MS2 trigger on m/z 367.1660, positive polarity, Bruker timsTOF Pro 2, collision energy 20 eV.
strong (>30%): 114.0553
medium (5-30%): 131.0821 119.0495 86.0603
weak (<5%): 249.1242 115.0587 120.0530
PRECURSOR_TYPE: [M+H]+
Monoisotopic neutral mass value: 366.1580
Which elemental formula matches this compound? C21H22N2O4
Which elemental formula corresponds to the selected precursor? C21H23N2O4+
What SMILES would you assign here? c12ccccc1C(NC(=O)CCCC(=O)NC1COc3ccccc31)CO2
